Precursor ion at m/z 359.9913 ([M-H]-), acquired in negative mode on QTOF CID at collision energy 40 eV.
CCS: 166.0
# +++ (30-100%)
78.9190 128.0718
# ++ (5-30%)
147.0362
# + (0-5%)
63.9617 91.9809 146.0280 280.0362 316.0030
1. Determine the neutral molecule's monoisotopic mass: 360.9983
2. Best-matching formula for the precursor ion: C13H15BrNO4S-
3. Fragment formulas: 147.0362 C5H9NO2S-, 128.0718 C6H10NO2-, 78.9190 Br-
4. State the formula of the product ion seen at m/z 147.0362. C5H9NO2S-
5. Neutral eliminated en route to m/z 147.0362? C8H6BrO2
6. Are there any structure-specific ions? 78.9190 = bromide
7. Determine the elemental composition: C13H16BrNO4S
8. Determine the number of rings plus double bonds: 6
9. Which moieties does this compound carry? carboxylic acid; sulfonamide; benzene ring; piperidine; aryl bromide
10. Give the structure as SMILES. O=C(O)C1CCCN(S(=O)(=O)Cc2ccccc2Br)C1
